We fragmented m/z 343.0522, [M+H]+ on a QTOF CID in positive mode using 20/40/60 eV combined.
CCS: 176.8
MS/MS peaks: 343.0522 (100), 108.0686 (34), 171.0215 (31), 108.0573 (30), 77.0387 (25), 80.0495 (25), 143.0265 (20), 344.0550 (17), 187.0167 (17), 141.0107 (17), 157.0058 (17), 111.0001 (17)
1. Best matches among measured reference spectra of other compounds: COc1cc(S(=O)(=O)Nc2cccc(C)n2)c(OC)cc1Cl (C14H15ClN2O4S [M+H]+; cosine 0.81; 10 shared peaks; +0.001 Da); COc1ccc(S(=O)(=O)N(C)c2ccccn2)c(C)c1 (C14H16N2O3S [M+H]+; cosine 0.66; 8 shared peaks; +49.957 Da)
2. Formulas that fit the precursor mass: C14H15ClN2O4S (+2.4 ppm), C10H8F2N8O2S (-2.9 ppm), C9H15FN4O5S2 (-5.5 ppm), C7H11F5N4O4S (+8.2 ppm); 132 CHNOPSFCl formulas within 10 ppm
3. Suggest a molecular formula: C14H15ClN2O4S
4. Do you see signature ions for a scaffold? 77.0387 = phenyl
5. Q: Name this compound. 4-chloro-2,5-dimethoxy-N-(4-methylpyridin-2-yl)benzene-1-sulfonamide
6. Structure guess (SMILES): COc1cc(S(=O)(=O)Nc2cc(C)ccn2)c(OC)cc1Cl
